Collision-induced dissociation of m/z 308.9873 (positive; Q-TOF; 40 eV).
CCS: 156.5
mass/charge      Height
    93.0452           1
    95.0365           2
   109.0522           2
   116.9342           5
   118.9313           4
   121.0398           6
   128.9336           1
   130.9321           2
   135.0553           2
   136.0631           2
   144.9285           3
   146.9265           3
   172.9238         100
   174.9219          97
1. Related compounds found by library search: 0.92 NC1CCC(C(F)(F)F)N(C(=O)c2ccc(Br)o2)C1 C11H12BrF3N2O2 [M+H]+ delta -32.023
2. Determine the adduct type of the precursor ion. [M+H]+
3. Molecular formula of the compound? C12H9BrN2O3
4. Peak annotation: 172.9238 C5H2BrO2+; 121.0398 C6H5N2O+; 116.9342 C3H2Br+
5. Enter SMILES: O=C(c1occc1Br)N1CCOc2ncccc21
6. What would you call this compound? 1-(3-bromofuran-2-carbonyl)-1H,2H,3H-pyrido[2,3-b][1,4]oxazine
